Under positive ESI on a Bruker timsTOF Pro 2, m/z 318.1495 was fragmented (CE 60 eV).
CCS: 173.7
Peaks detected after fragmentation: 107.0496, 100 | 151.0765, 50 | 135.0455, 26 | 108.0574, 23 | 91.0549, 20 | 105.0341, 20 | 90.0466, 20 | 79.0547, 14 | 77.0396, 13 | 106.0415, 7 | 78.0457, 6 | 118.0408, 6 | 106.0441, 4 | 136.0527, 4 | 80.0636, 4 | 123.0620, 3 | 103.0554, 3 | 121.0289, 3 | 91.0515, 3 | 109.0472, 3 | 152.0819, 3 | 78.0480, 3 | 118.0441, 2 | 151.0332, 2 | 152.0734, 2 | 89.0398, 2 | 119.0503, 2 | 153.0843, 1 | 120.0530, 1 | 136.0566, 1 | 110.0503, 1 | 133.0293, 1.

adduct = [M+H]+
fragments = 108.0574 C7H8O+, 107.0496 C7H7O+, 106.0415 C7H6O+, 90.0466 C7H6+, 79.0547 C6H7+
diagnostic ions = 107.0496 = hydroxybenzyl
formula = C18H20FNO3
rdbe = 9
smiles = COc1ccc(CNC(=O)CCc2ccccc2F)cc1OC
